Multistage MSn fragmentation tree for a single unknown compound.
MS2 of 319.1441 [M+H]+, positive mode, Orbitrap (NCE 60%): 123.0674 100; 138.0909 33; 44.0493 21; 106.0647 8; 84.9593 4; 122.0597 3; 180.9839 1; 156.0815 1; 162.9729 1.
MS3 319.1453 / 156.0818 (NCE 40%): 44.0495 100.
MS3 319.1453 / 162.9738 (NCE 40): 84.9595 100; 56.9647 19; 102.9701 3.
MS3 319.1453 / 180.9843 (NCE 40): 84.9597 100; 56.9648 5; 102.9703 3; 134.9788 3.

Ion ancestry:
C17H20FN2O3+, minus C9H9NO2 gives C8H11FNO+
formula: C17H19FN2O3
smiles: COc1ccc(C)cc1NC(=O)NCCOc1ccc(F)cc1
